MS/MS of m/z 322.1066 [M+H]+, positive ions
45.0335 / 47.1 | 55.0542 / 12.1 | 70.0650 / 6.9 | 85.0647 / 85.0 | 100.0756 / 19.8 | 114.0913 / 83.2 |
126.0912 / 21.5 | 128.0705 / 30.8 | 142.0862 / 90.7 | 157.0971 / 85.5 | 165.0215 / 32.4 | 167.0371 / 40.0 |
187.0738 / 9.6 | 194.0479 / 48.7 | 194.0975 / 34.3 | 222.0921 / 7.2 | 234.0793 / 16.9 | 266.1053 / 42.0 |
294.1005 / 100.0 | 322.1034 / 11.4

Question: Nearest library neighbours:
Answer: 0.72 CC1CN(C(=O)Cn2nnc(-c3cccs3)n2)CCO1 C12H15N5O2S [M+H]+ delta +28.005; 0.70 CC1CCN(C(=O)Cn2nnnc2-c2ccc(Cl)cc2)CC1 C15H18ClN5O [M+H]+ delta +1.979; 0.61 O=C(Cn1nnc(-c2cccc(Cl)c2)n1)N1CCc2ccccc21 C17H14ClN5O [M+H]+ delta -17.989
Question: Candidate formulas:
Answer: C14H16ClN5O2 (+0.2 ppm), C11H16F5NO4 (-1.9 ppm), C12H17F6NS (+2.3 ppm), C12H15N7O2S (-4.6 ppm), C12H20NO7P (+4.9 ppm); 32 CHNOPSFCl formulas within 5 ppm
Question: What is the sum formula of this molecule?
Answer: C14H16ClN5O2
Question: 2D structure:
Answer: COC1(C)CN(C(=O)Cn2nnc(-c3ccc(Cl)cc3)n2)C1
Question: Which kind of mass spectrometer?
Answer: Orbitrap ID-X
Question: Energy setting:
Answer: NCE 20
